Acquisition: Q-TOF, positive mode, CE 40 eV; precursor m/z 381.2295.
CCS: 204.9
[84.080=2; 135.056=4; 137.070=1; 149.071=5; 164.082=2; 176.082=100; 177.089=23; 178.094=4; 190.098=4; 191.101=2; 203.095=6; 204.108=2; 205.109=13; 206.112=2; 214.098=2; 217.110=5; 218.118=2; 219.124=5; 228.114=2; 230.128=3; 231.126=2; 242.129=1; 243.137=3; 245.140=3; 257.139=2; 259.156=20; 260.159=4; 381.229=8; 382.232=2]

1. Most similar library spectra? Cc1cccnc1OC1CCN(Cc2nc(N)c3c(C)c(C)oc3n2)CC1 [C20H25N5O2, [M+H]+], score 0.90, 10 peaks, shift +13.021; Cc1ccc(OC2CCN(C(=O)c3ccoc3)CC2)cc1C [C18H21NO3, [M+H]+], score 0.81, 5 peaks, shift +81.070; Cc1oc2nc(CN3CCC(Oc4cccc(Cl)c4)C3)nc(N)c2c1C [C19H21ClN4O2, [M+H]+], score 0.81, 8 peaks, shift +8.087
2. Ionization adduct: [M+H]+
3. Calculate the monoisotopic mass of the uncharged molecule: 380.2212
4. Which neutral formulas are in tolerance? C22H28N4O2 (+2.6 ppm), C19H32ClF3N2 (+4.2 ppm), C21H32O6 (+6.1 ppm); 43 CHNOPSFCl formulas within 10 ppm
5. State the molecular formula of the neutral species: C22H28N4O2
6. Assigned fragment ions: 259.156 C14H19N4O+, 219.124 C11H15N4O+, 217.110 C11H13N4O+, 205.109 C10H13N4O+, 203.095 C10H11N4O+, 190.098 C10H12N3O+, 176.082 C9H10N3O+, 149.071 C8H9N2O+
7. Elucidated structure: Cc1ccc(C)c(OC2CCN(Cc3nc(N)c4c(C)c(C)oc4n3)CC2)c1
